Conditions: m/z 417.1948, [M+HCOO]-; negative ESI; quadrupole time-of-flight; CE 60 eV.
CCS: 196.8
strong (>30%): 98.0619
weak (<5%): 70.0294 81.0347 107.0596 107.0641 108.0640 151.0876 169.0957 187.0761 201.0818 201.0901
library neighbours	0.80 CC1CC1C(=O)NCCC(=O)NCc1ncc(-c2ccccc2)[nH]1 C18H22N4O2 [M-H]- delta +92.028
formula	C20H25FN4O2
precursor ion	C21H26FN4O4-
fragments	98.0619 C5H8NO-; 70.0294 C3H4NO-
name	N-{1-[1-(4-fluorophenyl)-5-methyl-1H-pyrazol-4-yl]ethyl}-3-[(2-methylcyclopropyl)formamido]propanamide
smiles	Cc1c(C(C)NC(=O)CCNC(=O)C2CC2C)cnn1-c1ccc(F)cc1
